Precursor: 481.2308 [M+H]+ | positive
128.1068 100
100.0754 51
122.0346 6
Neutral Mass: 480.2234
Candidate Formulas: C23H28N8O4 (+0.4 ppm), C21H30F2N8OS (+0.8 ppm), C20H32ClF3N6O2 (+1.6 ppm), C15H33Cl2F3N10 (+3.4 ppm); 117 CHNOPSFCl formulas within 5 ppm
Formula: C23H28N8O4
Precursor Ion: C23H29N8O4+
Diagnostic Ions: 100.0754 = methylene-morpholinium
Rdbe: 14
Class: Benzodiazines
Groups: methoxy, tertiary amine, benzene ring, morpholine, pyrimidine
Name: Copanlisib
Smiles: c1(N)ncc(C(=O)N=c2nc3c(OC)c(OCCCN4CCOCC4)ccc3c3n2CCN3)cn1
Instrument: Orbitrap ID-X
Collision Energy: NCE 60%
